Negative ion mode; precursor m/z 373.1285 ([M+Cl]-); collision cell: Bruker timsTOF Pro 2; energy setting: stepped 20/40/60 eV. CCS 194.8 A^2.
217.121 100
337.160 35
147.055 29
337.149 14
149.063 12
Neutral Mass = 338.1604
Formula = C16H18N8O
Smiles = Cc1nc2cncc(N3CCN(C(=O)Nc4ccncc4)CC3)n2n1
Name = 4-{2-methyl-[1,2,4]triazolo[1,5-a]pyrazin-5-yl}-N-(pyridin-4-yl)piperazine-1-carboxamide
